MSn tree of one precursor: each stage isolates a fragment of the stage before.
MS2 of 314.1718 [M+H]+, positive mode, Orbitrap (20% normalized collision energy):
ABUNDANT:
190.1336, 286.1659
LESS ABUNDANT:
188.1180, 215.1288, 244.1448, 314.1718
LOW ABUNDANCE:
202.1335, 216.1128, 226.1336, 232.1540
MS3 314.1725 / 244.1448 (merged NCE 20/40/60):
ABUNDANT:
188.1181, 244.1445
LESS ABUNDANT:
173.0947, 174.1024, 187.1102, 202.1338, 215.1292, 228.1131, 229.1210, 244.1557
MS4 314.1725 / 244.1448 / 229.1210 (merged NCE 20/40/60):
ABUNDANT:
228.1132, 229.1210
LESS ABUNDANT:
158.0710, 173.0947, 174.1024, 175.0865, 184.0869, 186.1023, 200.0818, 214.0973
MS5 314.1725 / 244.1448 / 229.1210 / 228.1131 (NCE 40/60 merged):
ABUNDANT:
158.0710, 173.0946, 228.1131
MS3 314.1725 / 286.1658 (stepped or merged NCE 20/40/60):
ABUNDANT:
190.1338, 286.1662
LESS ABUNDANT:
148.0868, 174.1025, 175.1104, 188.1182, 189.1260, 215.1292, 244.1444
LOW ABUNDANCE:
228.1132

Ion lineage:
C15H20N7O+, minus CH2N4 gives C14H18N3O+, minus CH3 gives C13H15N3O+, minus H gives C13H14N3O+
C15H20N7O+, minus N2 gives C15H20N5O+
Assigned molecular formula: C15H19N7O
Annotation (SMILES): CC(C)c1nc2cc(NC(=O)CCn3cnnn3)ccc2n1C
